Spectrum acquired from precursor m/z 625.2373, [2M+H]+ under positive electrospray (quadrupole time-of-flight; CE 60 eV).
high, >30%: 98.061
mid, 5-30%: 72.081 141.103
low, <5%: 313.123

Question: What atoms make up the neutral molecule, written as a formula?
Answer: C14H20N2O4S
Question: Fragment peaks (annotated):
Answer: 141.103 C7H13N2O+; 98.061 C5H8NO+; 72.081 C4H10N+
Question: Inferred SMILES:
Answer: CS(=O)(=O)c1ccc(OCCNC(=O)N2CCCC2)cc1
